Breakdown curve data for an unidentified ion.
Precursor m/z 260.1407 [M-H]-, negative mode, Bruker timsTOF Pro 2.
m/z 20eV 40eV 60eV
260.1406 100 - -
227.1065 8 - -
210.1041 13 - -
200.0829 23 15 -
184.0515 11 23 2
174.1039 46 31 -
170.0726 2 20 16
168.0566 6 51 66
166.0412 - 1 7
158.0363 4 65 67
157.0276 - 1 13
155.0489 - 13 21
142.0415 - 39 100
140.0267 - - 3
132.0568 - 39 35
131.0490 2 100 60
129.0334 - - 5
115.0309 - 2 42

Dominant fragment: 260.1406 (C14H18N3O2-) at low energy, 142.0415 (C8H4N3-) at high energy.
Question: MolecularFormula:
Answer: C14H19N3O2
Question: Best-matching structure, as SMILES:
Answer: CCCNc1ccc(C#N)cc1NC(=O)C(C)OC
Question: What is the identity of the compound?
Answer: N-[5-cyano-2-(propylamino)phenyl]-2-methoxypropanamide
